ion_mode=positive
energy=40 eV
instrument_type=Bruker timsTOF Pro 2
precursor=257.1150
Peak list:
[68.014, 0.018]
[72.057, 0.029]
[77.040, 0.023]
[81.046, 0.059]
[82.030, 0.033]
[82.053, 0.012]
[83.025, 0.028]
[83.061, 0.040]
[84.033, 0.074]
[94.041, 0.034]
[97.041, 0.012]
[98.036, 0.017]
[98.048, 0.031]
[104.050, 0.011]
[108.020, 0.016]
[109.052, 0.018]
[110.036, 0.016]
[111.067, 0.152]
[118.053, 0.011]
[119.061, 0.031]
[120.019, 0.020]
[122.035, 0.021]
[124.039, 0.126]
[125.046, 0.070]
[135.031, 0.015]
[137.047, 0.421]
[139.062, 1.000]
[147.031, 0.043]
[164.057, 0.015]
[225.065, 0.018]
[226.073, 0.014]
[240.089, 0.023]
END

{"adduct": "[M+H]+", "formula": "C12H12N6O", "smiles": "CNc1n[nH]c(N)c1-c1nc(-c2ccccc2)no1"}
